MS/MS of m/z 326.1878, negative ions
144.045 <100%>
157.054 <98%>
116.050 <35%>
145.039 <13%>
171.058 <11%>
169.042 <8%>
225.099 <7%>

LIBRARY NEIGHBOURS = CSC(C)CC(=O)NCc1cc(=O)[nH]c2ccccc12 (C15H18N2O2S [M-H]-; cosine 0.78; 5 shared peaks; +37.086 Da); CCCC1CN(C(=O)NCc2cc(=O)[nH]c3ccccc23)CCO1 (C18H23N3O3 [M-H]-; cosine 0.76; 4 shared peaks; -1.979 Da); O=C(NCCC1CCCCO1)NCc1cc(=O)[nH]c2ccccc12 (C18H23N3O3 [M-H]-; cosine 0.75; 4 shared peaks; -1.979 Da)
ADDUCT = [M-H]-
FORMULA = C19H25N3O2
FRAGMENTS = 171.058 C10H7N2O-, 157.054 C10H7NO-, 144.045 C9H6NO-, 116.050 C8H6N-
SMILES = CC(C)C(=O)N1CCC(NCc2cc3ccccc3nc2O)CC1
INSTRUMENT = Bruker timsTOF Pro 2
COLLISION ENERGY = 60 eV
CCS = 188.7
